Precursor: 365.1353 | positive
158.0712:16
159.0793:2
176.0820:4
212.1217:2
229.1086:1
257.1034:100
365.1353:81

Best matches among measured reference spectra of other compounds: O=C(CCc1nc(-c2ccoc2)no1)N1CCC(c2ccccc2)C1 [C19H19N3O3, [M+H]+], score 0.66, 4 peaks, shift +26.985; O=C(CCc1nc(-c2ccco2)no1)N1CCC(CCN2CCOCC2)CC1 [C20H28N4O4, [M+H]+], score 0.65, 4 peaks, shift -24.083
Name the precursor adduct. [M+H]+
Top-ranked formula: C18H16N6O3
Major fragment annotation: 176.0820 C9H10N3O+, 158.0712 C9H8N3+
Functional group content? amide; pyridine; furan; imidazole
SMILES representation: O=C(CCc1nc(-c2ccco2)no1)NCc1ccnc(-n2ccnc2)c1
Instrument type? Orbitrap ID-X
CE: NCE 20%
